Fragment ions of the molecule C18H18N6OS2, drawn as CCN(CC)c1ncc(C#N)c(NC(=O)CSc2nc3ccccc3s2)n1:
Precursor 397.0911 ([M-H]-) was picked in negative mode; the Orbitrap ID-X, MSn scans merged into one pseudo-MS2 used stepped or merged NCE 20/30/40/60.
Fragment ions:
- tall, 30-100%: 57.976 [CNS-]; 134.007 [C7H4NS-]; 165.979 [C7H4NS2-]; 190.110 [C9H12N5-]
- medium, 5-30%: 65.014; 69.046; 92.025; 149.018; 162.079 [C7H8N5-]; 174.013; 177.979 [C8H4NS2-]; 323.108
